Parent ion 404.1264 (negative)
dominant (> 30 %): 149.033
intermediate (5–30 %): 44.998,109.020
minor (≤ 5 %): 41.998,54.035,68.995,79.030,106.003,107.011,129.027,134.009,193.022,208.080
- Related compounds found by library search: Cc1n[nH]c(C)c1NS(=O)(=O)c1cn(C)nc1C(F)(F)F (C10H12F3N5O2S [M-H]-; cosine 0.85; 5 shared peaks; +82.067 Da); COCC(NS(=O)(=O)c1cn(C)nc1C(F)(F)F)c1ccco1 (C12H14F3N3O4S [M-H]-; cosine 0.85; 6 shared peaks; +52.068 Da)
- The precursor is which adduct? [M+HCOO]-
- Molecular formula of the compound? C16H20F3N3OS
- Any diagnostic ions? 41.998 = cyanate
- To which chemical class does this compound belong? Organoheterocyclic compounds > Azoles > Pyrazoles
- Groups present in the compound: amide; thiophene; pyrazole; trifluoromethyl
- What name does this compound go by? Penthiopyrad
- Canonical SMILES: CC(C)CC(C)c1sccc1NC(=O)c1cn(C)nc1C(F)(F)F
- Instrument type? Orbitrap ID-X
- Energy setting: NCE 60
